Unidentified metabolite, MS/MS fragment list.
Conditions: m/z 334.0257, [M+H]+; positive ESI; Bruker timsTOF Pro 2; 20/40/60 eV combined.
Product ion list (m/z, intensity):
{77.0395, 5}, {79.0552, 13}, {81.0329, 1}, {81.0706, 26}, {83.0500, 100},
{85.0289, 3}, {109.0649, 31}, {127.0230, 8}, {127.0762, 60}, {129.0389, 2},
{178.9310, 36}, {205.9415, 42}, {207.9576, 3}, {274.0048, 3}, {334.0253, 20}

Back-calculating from [M+H]+, 334.0257 - 1.0073 yields a neutral mass of 333.0184 Da.
Elemental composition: C13H14BrF2NO2, +2.5 ppm, RDBE 6.
Here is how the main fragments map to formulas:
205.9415 C6H3BrF2N+, loss of C7H12O2
127.0762 C7H11O2+, loss of C6H4BrF2N
109.0649 C7H9O+, loss of C6H6BrF2NO
83.0500 C5H7O+, loss of C8H8BrF2NO
81.0706 C6H9+, loss of C7H6BrF2NO2
Portions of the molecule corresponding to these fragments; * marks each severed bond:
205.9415 *Nc1cc(Br)c(F)cc1F
127.0762 *C(=O)CCC1CCOC1
83.0500 *CC1CCOC1
Candidate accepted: O=C(CCC1CCOC1)Nc1cc(Br)c(F)cc1F, C13H14BrF2NO2.
